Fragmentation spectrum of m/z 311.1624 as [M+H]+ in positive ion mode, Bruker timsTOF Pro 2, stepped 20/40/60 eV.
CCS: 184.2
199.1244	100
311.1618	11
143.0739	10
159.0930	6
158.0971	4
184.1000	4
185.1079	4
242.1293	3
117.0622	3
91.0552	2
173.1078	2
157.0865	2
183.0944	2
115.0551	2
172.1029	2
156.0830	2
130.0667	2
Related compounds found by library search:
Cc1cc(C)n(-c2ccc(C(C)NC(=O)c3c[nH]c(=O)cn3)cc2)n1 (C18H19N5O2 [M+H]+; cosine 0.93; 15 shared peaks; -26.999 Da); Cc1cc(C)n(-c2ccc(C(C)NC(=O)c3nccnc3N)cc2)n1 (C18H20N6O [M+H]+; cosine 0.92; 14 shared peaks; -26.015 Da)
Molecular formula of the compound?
C16H18N6O
Note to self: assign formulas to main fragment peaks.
242.1293 C14H16N3O+, 199.1244 C13H15N2+, 185.1079 C12H13N2+, 184.1000 C12H12N2+, 159.0930 C10H11N2+
Functional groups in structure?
amide; benzene ring; pyrazole
What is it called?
N-{1-[4-(3,5-dimethyl-1H-pyrazol-1-yl)phenyl]ethyl}-1H-1,2,3-triazole-4-carboxamide
Can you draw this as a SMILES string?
Cc1cc(C)n(-c2ccc(C(C)NC(=O)c3c[nH]nn3)cc2)n1
